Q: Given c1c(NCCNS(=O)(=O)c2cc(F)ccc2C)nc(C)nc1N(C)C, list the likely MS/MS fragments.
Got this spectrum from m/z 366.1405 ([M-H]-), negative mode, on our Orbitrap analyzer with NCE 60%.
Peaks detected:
# LOW, up to 5%
173.0070,125.0401
# MID, 5 to 30%
41.9980,79.9806 [H2NO2S-],194.1403 [C9H16N5-]
# HIGH, over 30%
188.0177,124.0561,151.0981
